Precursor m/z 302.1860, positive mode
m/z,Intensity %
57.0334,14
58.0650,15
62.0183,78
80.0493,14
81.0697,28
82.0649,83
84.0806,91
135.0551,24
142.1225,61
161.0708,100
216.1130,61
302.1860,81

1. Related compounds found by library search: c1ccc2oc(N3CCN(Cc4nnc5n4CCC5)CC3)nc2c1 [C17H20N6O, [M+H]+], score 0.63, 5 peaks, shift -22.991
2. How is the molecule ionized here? [M+H]+
3. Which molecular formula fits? C17H23N3O2
4. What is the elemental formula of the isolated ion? C17H24N3O2+
5. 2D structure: c1ccc2oc(N3CCN(CC4CCCOC4)CC3)nc2c1
6. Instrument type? Orbitrap ID-X
7. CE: NCE 45%
